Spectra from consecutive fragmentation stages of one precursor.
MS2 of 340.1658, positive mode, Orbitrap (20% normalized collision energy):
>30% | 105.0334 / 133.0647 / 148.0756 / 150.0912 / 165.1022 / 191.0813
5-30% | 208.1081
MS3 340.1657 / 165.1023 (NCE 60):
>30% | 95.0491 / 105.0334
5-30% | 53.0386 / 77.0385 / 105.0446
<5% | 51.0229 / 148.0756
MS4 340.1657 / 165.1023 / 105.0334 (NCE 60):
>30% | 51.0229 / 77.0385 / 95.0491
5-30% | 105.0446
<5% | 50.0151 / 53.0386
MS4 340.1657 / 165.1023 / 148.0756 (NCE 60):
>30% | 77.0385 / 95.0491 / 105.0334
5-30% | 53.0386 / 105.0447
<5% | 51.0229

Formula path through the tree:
C19H22N3O3+, minus C10H9NO2 gives C9H13N2O+, minus C2H8N2 gives C7H5O+
C19H22N3O3+, minus C10H9NO2 gives C9H13N2O+, minus H3N gives C9H10NO+
Which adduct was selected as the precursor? [M+H]+. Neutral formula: C19H21N3O3. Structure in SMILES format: O=C(NCCNC(=O)c1ccccc1)NC1c2ccccc2CC1O.
